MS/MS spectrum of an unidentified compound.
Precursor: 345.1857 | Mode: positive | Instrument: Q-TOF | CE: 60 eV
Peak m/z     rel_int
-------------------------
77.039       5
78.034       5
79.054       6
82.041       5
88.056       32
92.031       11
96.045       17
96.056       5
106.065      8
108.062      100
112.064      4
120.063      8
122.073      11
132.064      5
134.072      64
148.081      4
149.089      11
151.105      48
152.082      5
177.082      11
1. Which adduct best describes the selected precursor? [M+H]+
2. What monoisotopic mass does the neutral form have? 344.1772
3. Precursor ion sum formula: C14H23F2N6O2+
4. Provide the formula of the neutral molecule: C14H22F2N6O2
5. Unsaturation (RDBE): 6
6. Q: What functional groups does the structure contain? tertiary amine, urea, piperazine
7. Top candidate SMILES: O=C(NCc1nnc(C2CCCO2)[nH]1)N1CCN(CC(F)F)CC1
